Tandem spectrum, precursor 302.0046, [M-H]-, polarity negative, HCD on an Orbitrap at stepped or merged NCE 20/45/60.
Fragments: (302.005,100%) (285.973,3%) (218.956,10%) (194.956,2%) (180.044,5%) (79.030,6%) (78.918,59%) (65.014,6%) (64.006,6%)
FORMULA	C12H10BrN5
SMILES	CNc1ncnc2c1cnn2-c1cccc(Br)c1
